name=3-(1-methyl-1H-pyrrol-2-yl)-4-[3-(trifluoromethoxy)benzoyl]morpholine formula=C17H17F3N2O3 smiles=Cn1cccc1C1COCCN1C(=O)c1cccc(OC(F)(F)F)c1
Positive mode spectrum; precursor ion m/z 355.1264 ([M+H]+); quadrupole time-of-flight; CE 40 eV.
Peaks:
mz,intensity
189.017,100
161.022,9
232.058,9
124.076,7
95.029,3
96.081,2
